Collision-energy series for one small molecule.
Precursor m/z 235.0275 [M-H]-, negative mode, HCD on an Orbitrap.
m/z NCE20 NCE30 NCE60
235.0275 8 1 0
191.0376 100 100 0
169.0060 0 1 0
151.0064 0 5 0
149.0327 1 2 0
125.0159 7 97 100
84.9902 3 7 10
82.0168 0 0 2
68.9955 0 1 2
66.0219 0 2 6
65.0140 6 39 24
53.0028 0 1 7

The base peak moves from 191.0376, C10H8ClN2-, at the lowest energy to 125.0159, C7H6Cl-, at the highest.
formula: C11H9ClN2O2
smiles: C(c1ccc(Cl)cc1)n1cc(C(=O)O)cn1
